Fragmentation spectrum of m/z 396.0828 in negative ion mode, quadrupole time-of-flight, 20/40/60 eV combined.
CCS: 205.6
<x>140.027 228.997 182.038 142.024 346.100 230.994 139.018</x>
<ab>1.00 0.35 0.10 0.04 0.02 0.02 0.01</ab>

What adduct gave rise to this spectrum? [M-H]-. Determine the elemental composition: C22H20ClNO2S. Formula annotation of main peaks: 228.997 C9H8ClNO2S-; 182.038 C9H9ClNO-; 140.027 C7H7ClN-. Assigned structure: Cc1cc(Cl)ccc1NC(=O)CS(=O)C(c1ccccc1)c1ccccc1.
